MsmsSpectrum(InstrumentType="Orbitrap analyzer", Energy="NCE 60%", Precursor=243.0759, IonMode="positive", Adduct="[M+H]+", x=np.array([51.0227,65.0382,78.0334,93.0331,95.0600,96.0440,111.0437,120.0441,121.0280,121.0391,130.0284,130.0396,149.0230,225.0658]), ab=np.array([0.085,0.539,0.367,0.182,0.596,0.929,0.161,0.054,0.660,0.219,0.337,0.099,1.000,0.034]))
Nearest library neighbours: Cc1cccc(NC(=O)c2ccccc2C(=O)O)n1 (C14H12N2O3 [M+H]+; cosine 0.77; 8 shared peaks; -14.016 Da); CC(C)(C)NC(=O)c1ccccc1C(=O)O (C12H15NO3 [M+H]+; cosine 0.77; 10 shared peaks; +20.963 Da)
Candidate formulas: C10H14ClF3O (+0.4 ppm), C11H12F2N2S (-1.2 ppm), C8H11ClN6O (+1.4 ppm), C13H10N2O3 (-2.1 ppm), C8H19ClN2S2 (+3.3 ppm); 9 CHNOPSFCl formulas within 5 ppm
Top-ranked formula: C13H10N2O3
Which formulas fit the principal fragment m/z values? 149.0230 C8H5O3+, 130.0284 C8H4NO+, 121.0280 C7H5O2+, 95.0600 C5H7N2+, 78.0334 C5H4N+
Notes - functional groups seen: carboxylic acid; amide; benzene ring; pyridine
Annotation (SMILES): O=C(O)c1ccccc1C(=O)Nc1ccccn1
